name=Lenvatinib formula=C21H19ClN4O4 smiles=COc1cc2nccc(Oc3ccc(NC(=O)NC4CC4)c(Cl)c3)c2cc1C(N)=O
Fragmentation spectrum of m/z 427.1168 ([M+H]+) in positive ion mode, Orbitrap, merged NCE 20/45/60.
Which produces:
# +++ [30-100%]
370.0593 [C18H13ClN3O4+] 427.1172 [C21H20ClN4O4+]
# ++ [5-30%]
202.0740 284.0363 312.0307 327.0174 338.0336 [C17H9ClN3O3+] 344.0800 [C17H15ClN3O3+]
# + [0-5%]
170.0478 187.0503 [C10H7N2O2+] 219.0770 [C11H11N2O3+] 234.0638
